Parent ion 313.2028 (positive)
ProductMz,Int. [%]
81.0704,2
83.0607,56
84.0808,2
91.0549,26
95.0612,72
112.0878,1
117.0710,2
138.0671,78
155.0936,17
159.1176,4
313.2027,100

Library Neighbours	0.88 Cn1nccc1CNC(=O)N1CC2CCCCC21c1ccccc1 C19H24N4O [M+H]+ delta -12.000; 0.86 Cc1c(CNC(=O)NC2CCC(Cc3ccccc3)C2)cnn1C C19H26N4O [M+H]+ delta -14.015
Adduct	[M+H]+
Candidate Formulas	C18H24N4O (+1.6 ppm), C14H29FO6 (+2.3 ppm), C8H22F2N10O (+2.9 ppm), C8H25FN10S (-4.2 ppm); 20 CHNOPSFCl formulas within 10 ppm
Formula	C18H24N4O
Precursor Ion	C18H25N4O+
Fragments	138.0671 C6H8N3O+, 95.0612 C5H7N2+, 83.0607 C4H7N2+
Smiles	Cn1nccc1CNC(=O)NC1(Cc2ccccc2)CCCC1
Instrument	Bruker timsTOF Pro 2
Collision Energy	stepped 20/40/60 eV
Ccs	177.7
